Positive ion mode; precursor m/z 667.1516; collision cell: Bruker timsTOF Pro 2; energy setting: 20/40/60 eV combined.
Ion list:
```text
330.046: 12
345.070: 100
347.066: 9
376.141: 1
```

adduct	[2M+Na]+
formula	C15H18N2O2S2
